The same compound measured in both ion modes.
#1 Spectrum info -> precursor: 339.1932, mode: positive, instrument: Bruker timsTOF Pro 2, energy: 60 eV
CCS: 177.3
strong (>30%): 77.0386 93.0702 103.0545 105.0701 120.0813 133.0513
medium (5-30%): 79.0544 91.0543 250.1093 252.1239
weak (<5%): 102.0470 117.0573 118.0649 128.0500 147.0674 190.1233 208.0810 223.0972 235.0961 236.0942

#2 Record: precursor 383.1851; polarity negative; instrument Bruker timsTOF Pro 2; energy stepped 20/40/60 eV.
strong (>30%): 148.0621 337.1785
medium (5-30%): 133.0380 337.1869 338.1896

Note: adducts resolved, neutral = 338.1859 from 339.1932 as [M+H]+, 338.1869 from 383.1851 as [M+HCOO]-.
1. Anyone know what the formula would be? C18H22N6O
2. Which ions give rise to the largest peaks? from the [M+HCOO]- precursor, 338.1896 C18H22N6O-, 337.1785 C18H21N6O-, 148.0621 C6H6N5-
3. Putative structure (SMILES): Cn1ncc2c(NCc3ccccc3CN3CCC(O)C3)ncnc21
